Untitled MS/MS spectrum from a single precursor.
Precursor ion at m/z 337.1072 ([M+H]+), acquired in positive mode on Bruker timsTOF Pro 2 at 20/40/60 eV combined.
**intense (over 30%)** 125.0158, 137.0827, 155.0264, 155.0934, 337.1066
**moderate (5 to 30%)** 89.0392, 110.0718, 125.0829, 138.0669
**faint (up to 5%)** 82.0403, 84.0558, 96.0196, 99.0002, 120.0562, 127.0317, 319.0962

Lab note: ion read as [M+H]+, so M = 337.1072 - 1.0073 = 336.0999 Da.
Accurate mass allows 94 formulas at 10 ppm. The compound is C15H17ClN4O3 (+3.0 ppm, 9 rings plus double bonds).
Given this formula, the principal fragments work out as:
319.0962 C15H16ClN4O2+, loss of water (H2O)
155.0934 C6H11N4O+, loss of C9H7ClO2
155.0264 C8H8ClO+, loss of C7H10N4O2
138.0669 C6H8N3O+, loss of C9H10ClNO2
137.0827 C6H9N4+, loss of C9H9ClO3
125.0829 C5H9N4+, loss of C10H9ClO3
125.0158 C7H6Cl+, loss of C8H12N4O3; chlorobenzyl
110.0718 C5H8N3+, loss of C10H10ClNO3
89.0392 C7H5+, loss of C8H13ClN4O3
Parts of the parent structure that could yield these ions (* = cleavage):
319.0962 *CCC(NC(=O)Cc1cc(Cl)ccc1OC)C(*)c1ncn[nH]1
155.0934 *NC1CCOC1c1ncn[nH]1
155.0264 *Cc1cc(Cl)ccc1OC
138.0669 *C1CCOC1c1ncn[nH]1
The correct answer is 2-(5-chloro-2-methoxyphenyl)-N-[(2R,3S)-2-(1H-1,2,4-triazol-5-yl)oxolan-3-yl]acetamide, C15H17ClN4O3, SMILES COc1ccc(Cl)cc1CC(=O)NC1CCOC1c1ncn[nH]1.
